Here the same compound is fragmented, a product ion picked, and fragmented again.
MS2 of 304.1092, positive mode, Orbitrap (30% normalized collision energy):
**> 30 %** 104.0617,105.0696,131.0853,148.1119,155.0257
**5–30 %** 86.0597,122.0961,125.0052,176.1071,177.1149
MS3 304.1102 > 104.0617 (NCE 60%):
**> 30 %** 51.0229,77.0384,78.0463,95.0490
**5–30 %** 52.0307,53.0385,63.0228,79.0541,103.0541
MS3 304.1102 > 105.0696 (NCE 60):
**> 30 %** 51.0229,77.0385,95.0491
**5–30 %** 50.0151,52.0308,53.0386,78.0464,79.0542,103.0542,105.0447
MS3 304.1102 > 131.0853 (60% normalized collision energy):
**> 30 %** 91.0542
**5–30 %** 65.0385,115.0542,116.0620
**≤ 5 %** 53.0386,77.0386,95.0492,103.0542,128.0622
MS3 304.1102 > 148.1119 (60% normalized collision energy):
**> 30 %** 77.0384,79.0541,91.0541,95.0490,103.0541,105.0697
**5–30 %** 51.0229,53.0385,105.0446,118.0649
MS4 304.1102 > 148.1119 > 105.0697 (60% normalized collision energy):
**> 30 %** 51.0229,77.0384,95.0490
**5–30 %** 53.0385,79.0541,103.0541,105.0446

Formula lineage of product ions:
C17H19ClNO2+ -(C9H11ClNO2)-> C8H8+
C17H19ClNO2+ -(C9H10ClNO2)-> C8H9+
C17H19ClNO2+ -(C7H5ClO2)-> C10H14N+ -(C2H5N)-> C8H9+
{"adduct": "[M+H]+", "formula": "C17H18ClNO2", "smiles": "CC(Oc1ccccc1Cl)C(=O)NCCc1ccccc1"}
